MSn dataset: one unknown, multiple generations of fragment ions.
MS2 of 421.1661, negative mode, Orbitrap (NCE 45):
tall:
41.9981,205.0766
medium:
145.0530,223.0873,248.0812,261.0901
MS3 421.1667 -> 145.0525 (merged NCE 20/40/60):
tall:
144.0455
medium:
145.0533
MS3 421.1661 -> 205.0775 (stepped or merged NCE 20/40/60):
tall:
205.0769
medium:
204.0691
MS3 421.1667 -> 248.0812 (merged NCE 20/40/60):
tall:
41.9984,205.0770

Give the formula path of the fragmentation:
C26H21N4O2- -(C12H12N2O2)-> C14H9N2-
C26H21N4O2- -(C11H11NO)-> C15H10N3O-
Question: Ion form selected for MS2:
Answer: [M-H]-
Question: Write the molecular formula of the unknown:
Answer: C26H22N4O2
Question: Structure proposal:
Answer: COc1ccc2[nH]cc(CCNC(=O)c3cc(-c4ccccn4)nc4ccccc34)c2c1
Question: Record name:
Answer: N-[2-(5-METHOXY-1H-INDOL-3-YL)ETHYL]-2-(PYRIDIN-2-YL)QUINOLINE-4-CARBOXAMIDE
